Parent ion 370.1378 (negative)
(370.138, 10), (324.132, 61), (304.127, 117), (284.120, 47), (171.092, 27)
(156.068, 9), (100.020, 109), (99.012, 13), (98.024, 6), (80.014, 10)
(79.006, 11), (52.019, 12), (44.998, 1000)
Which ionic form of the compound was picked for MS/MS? [M+HCOO]-
What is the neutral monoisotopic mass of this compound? 325.1402
Formula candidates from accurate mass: C10H20FN5O6 (-0.5 ppm), C19H17F2N3 (+1.7 ppm), C16H18F3N3O (-1.8 ppm), C11H21F2N5O2S (+3.7 ppm), C18H22ClF2N (-4.0 ppm); 18 CHNOPSFCl formulas within 5 ppm
Molecular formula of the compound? C16H18F3N3O
Note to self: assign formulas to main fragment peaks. 324.132 C16H17F3N3O-; 304.127 C16H16F2N3O-; 100.020 C4H3FNO-
Structure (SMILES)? Cn1nccc1-c1ccc(CCNC(=O)CCC(F)(F)F)cc1
MS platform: Orbitrap ID-X
CE: stepped or merged NCE 15/20/60
